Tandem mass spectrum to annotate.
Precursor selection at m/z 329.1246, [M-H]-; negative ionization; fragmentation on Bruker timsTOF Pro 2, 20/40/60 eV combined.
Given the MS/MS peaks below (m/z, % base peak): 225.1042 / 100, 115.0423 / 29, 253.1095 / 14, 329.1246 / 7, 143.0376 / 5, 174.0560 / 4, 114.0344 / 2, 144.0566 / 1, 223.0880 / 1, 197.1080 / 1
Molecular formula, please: C16H18N4O4
Propose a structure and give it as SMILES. N1(C(=O)c2ccc(-n3ccnn3)cc2)CCCC1(COC)C(=O)O
